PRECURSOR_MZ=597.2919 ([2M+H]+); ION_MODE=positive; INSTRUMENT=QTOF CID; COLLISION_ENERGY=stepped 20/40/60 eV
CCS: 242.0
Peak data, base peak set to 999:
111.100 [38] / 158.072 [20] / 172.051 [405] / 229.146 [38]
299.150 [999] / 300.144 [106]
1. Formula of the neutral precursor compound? C16H18N4O2
2. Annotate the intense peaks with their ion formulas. 299.150 C16H19N4O2+, 229.146 C13H17N4+, 172.051 C9H6N3O+
3. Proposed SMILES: O=C(c1cccc(-c2ncn[nH]2)c1)N1CCOC2(CCC2)C1
